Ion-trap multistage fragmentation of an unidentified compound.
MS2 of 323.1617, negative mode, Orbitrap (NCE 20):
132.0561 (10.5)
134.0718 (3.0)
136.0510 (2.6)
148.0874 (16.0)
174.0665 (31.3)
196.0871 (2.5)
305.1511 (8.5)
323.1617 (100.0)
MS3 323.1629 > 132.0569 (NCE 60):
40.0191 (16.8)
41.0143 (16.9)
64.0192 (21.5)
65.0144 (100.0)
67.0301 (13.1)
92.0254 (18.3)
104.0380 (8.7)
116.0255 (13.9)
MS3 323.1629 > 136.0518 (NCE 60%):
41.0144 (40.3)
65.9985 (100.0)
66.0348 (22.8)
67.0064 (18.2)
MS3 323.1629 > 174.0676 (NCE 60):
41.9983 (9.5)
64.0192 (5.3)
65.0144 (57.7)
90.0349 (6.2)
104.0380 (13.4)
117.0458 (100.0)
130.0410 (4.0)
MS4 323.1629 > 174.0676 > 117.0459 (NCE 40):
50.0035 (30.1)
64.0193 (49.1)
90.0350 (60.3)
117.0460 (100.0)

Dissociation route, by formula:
C17H19N6O- -(C10H13N3O)-> C7H6N3-
C17H19N6O- -(C11H13N3)-> C6H6N3O-
C17H19N6O- -(C8H11N3)-> C9H8N3O- -(C2H3NO)-> C7H5N2-
PRECURSOR_TYPE: [M-H]-
Assigned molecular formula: C17H20N6O
Any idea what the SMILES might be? Cc1cc(NCC2CCC(c3nc(C4CC4)n[nH]3)O2)c(C#N)cn1
